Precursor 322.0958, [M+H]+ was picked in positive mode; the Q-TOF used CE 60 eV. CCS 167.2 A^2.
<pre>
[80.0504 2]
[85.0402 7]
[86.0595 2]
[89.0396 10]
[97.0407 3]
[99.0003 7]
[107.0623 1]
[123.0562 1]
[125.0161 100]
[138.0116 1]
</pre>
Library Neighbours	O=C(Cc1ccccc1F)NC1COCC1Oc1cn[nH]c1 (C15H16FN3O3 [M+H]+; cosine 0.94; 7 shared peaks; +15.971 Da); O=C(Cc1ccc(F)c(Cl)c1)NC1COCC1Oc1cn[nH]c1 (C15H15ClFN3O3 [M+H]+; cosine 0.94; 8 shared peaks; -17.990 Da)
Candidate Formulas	C8H16ClN9OS (-0.6 ppm), C11H17FN3O5P (-1.4 ppm), C15H16ClN3O3 (+1.6 ppm), C10H14ClF2N7O (-9.7 ppm), C12H15F3N3O2P (+9.7 ppm); 68 CHNOPSFCl formulas within 10 ppm
Formula	C15H16ClN3O3
Fragments	125.0161 C7H6Cl+, 89.0396 C7H5+, 85.0402 C3H5N2O+
Diagnostic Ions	125.0161 = chlorobenzyl
Smiles	O=C(Cc1cccc(Cl)c1)NC1COCC1Oc1cn[nH]c1
